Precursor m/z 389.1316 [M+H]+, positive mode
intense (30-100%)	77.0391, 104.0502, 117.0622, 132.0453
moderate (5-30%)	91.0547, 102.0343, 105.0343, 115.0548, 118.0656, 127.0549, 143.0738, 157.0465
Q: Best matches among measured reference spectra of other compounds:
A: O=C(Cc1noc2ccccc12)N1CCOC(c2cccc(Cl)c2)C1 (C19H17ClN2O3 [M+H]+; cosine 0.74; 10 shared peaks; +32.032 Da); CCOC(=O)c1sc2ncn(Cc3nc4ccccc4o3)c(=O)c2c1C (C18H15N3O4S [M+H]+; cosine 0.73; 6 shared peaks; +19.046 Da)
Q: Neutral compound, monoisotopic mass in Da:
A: 388.1235
Q: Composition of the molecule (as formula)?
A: C20H18F2N2O4
Q: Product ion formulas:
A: 157.0465 C8H7F2O+; 127.0549 C7H8FO+; 118.0656 C8H8N+; 115.0548 C9H7+; 102.0343 C7H4N+; 91.0547 C7H7+; 77.0391 C6H5+
Q: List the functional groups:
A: amide; benzene ring; morpholine
Q: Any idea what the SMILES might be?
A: O=C(Cc1noc2ccccc12)N1CCOC(c2cccc(OC(F)F)c2)C1
Q: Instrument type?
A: Bruker timsTOF Pro 2
Q: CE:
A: 60 eV
Q: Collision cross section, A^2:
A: 186.4
